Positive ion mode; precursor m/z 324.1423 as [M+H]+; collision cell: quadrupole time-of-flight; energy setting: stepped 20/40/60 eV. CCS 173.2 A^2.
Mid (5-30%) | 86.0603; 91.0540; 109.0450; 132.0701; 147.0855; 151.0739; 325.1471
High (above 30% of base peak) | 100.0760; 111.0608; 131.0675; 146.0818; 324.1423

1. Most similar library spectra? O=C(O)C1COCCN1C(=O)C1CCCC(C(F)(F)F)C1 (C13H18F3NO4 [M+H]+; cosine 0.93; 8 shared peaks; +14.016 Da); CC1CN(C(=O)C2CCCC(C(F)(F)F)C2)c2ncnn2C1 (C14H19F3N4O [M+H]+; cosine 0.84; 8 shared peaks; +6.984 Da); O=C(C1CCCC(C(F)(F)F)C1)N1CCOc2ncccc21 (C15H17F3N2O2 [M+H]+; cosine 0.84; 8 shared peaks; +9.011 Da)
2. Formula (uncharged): C14H20F3NO4
3. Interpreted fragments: 151.0739 C7H10F3+; 146.0818 C6H12NO3+; 131.0675 C7H9F2+; 111.0608 C7H8F+; 109.0450 C7H6F+; 100.0760 C5H10NO+; 91.0540 C7H7+; 86.0603 C4H8NO+
4. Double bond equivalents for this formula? 4
5. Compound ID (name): 3-methoxy-1-[3-(trifluoromethyl)cyclohexanecarbonyl]pyrrolidine-3-carboxylic acid
6. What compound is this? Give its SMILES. C1CN(C(=O)C2CCCC(C(F)(F)F)C2)CC1(OC)C(=O)O
